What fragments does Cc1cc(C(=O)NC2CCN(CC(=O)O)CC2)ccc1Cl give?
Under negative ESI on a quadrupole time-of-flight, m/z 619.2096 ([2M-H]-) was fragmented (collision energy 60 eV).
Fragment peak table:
  125.017;6 "C7H6Cl-"
  140.073;3 "C7H10NO2-"
  263.096;4 "C14H16ClN2O-"
  309.102;100 "C15H18ClN2O3-"
CCS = 272.5
